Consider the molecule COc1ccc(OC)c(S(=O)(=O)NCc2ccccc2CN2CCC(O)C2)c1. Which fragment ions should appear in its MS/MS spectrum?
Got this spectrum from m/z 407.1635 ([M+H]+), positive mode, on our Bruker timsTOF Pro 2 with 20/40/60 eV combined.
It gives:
| m/z | rel. int. | ion |
|---|---|---|
| 77.0396 | 50 | C6H5+ |
| 105.0710 | 247 | C8H9+ |
| 107.0502 | 41 | C7H7O+ |
| 109.0659 | 58 | C7H9O+ |
| 118.0662 | 164 | C8H8N+ |
| 137.0608 | 37 | C8H9O2+ |
| 190.1236 | 137 | C12H16NO+ |
| 224.1079 | 29 |  |
| 256.1339 | 33 |  |
| 320.0956 | 29 | C16H18NO4S+ |
| 407.1654 | 999 | C20H27N2O5S+ |
